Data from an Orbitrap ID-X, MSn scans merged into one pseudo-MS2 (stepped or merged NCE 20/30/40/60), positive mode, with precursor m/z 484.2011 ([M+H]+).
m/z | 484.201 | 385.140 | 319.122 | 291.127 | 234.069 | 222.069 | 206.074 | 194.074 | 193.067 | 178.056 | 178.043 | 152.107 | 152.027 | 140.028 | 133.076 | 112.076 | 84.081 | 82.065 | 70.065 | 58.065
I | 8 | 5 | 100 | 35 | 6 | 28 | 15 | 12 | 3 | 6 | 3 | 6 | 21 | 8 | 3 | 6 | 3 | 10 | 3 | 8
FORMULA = C24H29N5O4S
FRAGMENTS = 319.122 C15H19N4O2S+, 291.127 C14H19N4OS+, 222.069 C10H12N3OS+, 206.074 C10H12N3S+, 194.074 C9H12N3S+, 152.027 C6H6N3S+, 82.065 C5H8N+, 58.065 C3H8N+
GROUPS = ester, amide, thioether, benzene ring, piperidine, pyrimidine
SMILES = CCOC(=O)c1ccc(NC(=O)CSc2cc(N3CCC(C(=O)NC4CC4)CC3)ncn2)cc1
NAME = ETHYL 4-[2-({6-[4-(CYCLOPROPYLCARBAMOYL)PIPERIDIN-1-YL]PYRIMIDIN-4-YL}SULFANYL)ACETAMIDO]BENZOATE
